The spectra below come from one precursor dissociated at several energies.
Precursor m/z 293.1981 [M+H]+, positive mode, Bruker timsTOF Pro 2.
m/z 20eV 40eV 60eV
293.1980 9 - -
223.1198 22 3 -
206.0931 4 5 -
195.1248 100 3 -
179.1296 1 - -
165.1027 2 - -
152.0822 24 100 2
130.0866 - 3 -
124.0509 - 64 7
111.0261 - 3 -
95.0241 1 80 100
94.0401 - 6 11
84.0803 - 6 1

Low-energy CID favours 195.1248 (C9H15N4O+), whereas high-energy CID favours 95.0241 (C4H3N2O+).
FRAGMENTS: 223.1198 C10H15N4O2+; 195.1248 C9H15N4O+; 152.0822 C7H10N3O+; 124.0509 C5H6N3O+; 95.0241 C4H3N2O+; 94.0401 C4H4N3+
FORMULA: C15H24N4O2
SMILES: CCC(CC)n1nccc1C(=O)N1CCCNC(=O)C1C
